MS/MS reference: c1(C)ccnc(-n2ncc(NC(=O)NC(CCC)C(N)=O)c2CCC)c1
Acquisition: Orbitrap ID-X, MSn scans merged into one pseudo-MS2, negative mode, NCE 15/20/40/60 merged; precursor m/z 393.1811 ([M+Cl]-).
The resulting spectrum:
41.998(16%)[CNO-] 115.087(4%)[C5H11N2O-] 141.067(29%)[C6H9N2O2-] 357.204(29%)[C18H25N6O2-] 393.181(100%)
